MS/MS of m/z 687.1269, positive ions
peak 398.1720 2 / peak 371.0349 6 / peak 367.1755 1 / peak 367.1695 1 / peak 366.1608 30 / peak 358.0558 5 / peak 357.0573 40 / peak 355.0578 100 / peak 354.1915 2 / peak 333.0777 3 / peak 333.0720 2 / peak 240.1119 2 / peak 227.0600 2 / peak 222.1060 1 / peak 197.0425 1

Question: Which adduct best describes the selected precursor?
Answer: [2M+Na]+
Question: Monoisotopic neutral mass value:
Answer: 332.0676
Question: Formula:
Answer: C15H13ClN4O3
Question: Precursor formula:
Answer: C30H26Cl2N8NaO6+
Question: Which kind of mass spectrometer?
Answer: Bruker timsTOF Pro 2
Question: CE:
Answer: 20/40/60 eV combined
Question: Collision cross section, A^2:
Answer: 254.4
